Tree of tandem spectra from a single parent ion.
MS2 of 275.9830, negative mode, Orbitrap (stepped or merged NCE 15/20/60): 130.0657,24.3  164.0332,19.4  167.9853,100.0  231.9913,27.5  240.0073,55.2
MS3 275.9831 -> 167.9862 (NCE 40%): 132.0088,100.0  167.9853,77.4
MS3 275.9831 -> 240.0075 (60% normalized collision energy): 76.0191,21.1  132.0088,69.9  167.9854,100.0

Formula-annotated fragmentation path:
C10H8Cl2NO4- -(C3H5ClO2)-> C7H3ClNO2-
C10H8Cl2NO4- -(ClH)-> C10H7ClNO4-
1. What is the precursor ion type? [M+Cl]-
2. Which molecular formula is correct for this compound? C10H8ClNO4
3. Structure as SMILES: O=C(O)CCn1c(=O)oc2cc(Cl)ccc21
